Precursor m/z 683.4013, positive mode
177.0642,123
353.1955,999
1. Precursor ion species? [2M+Na]+
2. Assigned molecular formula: C18H26N4O2
3. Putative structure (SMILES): CC1(CNC(=O)N2CCCN(c3ccccc3)CC2)CCC(=O)N1
4. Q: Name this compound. N-[(2-methyl-5-oxopyrrolidin-2-yl)methyl]-4-phenyl-1,4-diazepane-1-carboxamide
5. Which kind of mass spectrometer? Bruker timsTOF Pro 2
6. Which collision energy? 20/40/60 eV combined
7. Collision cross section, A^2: 245.9
